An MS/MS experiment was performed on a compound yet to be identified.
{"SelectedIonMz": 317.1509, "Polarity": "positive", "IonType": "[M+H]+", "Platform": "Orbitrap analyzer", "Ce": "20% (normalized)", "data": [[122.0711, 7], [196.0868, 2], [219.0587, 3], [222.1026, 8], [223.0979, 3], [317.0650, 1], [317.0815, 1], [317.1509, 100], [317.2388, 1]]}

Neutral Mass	316.1436
Precursor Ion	C18H17N6+
Fragments	222.1026 C14H12N3+; 122.0711 C6H8N3+
Formula	C18H16N6
Rdbe	14
Smiles	N#Cc1cc2ccccc2nc1N1CCN(c2ccncn2)CC1
